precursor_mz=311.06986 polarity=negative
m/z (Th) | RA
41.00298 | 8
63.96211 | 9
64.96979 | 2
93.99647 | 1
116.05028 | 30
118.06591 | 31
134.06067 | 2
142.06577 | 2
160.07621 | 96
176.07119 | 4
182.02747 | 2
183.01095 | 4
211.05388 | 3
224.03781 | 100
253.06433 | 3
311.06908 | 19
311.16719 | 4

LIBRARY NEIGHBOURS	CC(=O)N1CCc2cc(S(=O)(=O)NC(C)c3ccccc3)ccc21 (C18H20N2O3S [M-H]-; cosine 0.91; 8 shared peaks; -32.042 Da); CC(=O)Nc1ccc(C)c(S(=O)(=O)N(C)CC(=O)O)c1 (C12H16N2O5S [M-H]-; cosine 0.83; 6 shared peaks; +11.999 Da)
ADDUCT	[M-H]-
FORMULA	C13H16N2O5S
PRECURSOR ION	C13H15N2O5S-
FRAGMENTS	224.03781 C10H10NO3S-, 160.07621 C10H10NO-, 118.06591 C8H8N-, 116.05028 C8H6N-, 63.96211 O2S-
SMILES	CC(=O)N1CCc2ccc(S(=O)(=O)N(C)CC(=O)O)cc21
INSTRUMENT	Orbitrap ID-X, MSn scans merged into one pseudo-MS2
COLLISION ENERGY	merged NCE 20/30/40/60
